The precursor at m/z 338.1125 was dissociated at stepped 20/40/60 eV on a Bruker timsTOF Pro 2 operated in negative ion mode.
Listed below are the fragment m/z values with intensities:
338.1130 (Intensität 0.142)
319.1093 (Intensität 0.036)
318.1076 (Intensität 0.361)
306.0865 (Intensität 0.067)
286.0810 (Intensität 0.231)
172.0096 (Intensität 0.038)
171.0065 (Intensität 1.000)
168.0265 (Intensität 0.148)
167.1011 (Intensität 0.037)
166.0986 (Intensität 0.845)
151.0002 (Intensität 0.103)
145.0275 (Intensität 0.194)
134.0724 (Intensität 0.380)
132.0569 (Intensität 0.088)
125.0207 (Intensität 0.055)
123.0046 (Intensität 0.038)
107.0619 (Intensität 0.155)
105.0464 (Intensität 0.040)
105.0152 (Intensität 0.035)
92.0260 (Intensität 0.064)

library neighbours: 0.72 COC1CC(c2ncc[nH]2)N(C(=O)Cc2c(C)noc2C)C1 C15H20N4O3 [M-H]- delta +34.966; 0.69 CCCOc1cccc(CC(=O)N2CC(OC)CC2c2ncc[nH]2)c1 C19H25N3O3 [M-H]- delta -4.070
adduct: [M-H]-
neutral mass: 339.1195
candidate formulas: C12H22ClN3O6 (+0.2 ppm), C16H16F3N3O2 (+0.9 ppm), C19H18FN3S (-2.3 ppm), C9H13F4N9O (+5.5 ppm); 65 CHNOPSFCl formulas within 10 ppm
formula: C16H16F3N3O2
name: 1-[(2S,4R)-2-(1H-imidazol-2-yl)-4-methoxypyrrolidin-1-yl]-2-(2,4,5-trifluorophenyl)ethan-1-one
smiles: COC1CC(c2ncc[nH]2)N(C(=O)Cc2cc(F)c(F)cc2F)C1
